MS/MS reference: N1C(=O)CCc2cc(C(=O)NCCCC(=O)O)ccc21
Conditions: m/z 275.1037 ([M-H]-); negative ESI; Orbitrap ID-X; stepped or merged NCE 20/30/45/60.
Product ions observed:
41.9981 (15%)  144.0450 (9%)  146.0608 (49%)  189.0668 (22%)  229.0984 (3%)  231.1138 (17%)  257.0931 (8%)  275.1037 (100%)
